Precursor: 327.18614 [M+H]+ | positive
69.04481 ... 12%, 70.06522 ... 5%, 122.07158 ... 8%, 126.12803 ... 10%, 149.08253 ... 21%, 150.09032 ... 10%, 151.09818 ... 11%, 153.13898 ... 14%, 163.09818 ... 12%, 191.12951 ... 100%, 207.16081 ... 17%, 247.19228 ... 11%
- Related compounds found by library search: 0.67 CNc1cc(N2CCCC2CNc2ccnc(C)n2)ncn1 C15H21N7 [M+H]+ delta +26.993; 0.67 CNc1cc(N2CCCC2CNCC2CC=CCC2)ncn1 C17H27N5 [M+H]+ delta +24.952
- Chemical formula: C15H26N4O2S
- Which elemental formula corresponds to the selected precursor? C15H27N4O2S+
- Which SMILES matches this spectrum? C=CCn1c(CS(C)(=O)=O)nnc1N1CCC(C(C)(C)C)C1
- Instrument: Orbitrap ID-X
- Which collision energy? NCE 60
